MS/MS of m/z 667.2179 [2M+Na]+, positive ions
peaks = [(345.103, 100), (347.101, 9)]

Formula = C19H18N2OS
Instrument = Bruker timsTOF Pro 2
Collision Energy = 20 eV
Ccs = 254.4
